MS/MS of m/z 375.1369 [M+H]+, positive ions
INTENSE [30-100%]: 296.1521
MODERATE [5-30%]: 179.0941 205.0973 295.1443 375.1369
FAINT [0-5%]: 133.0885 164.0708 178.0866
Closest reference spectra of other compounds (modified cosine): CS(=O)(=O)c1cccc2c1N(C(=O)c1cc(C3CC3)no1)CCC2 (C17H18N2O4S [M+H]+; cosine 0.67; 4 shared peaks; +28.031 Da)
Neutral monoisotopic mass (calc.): 374.1300
Which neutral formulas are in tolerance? C19H22N2O4S (-1.1 ppm), C16H20F2N2O6 (+1.8 ppm), C11H24ClFN6O3S (-1.8 ppm), C19H25ClF2OS (+3.6 ppm), C19H19FN2O5 (+4.9 ppm); 60 CHNOPSFCl formulas within 5 ppm
Formula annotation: C19H22N2O4S
Write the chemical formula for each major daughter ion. 296.1521 C18H20N2O2+; 295.1443 C18H19N2O2+; 205.0973 C11H13N2O2+; 179.0941 C10H13NO2+
Assign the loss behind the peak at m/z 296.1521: CH3O2S
Elucidated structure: COc1ccc(C2=NN(S(C)(=O)=O)C(c3cccc(C)c3)C2)cc1OC
Instrument: Orbitrap ID-X
Energy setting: 20% (normalized)
